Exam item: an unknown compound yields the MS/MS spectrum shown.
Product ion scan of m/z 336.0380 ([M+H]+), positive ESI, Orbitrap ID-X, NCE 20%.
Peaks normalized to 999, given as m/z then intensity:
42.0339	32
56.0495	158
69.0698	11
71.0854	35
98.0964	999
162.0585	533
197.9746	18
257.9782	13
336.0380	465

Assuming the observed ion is [M+H]+, M is 336.0380 - 1.0073 = 335.0307 Da.
Elemental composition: C11H18BrN3O2S, +1.2 ppm, RDBE 4.
Assign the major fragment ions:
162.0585 C6H12NO2S+, loss of C5H7BrN2
98.0964 C6H12N+, loss of C5H7BrN2O2S
71.0854 C5H11+, loss of C6H8BrN3O2S
56.0495 C3H6N+, loss of C8H13BrN2O2S
42.0339 C2H4N+, loss of C9H15BrN2O2S
Bond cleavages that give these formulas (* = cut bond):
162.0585 *S(=O)(=O)N1CCC(C)CC1
98.0964 *N1CCC(C)CC1
It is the C11H18BrN3O2S compound drawn as Cc1nn(S(=O)(=O)N2CCC(C)CC2)c(C)c1Br.
